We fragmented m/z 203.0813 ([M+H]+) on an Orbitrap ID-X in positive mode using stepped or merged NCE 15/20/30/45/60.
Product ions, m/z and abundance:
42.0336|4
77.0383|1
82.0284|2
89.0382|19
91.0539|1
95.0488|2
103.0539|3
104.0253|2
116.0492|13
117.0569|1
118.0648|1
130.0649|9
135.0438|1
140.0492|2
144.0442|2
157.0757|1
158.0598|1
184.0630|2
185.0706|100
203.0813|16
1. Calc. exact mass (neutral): 202.0742
2. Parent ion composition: C11H11N2O2+
3. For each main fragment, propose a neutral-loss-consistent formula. 185.0706 C11H9N2O+; 89.0382 C7H5+
4. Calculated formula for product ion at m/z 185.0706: C11H9N2O+
5. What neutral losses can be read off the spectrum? H2O (water) to 185.0706
6. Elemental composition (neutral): C11H10N2O2
7. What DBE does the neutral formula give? 8
8. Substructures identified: carboxylic acid, benzene ring, pyrazole
9. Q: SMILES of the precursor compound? c1cc(C)nn1-c1ccccc1C(=O)O
10. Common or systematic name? 2-(3-methyl-1H-pyrazol-1-yl)benzoic acid
